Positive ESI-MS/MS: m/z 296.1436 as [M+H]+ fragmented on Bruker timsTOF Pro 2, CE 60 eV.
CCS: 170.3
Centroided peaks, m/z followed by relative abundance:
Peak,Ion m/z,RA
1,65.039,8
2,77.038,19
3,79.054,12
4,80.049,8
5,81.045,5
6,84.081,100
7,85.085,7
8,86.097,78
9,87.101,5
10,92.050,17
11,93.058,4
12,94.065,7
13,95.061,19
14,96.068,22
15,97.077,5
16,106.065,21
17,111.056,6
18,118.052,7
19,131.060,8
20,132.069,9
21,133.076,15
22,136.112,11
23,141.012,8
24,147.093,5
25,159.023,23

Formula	C14H21N3O2S
Precursor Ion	C14H22N3O2S+
Diagnostic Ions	84.081 = tetrahydropyridinium (piperidine type)
Groups	sulfonamide; piperidine; pyrazole; alkyne
Smiles	O=S(=O)(c1c(C)nn(CC#CC)c1C)N1CCCCC1
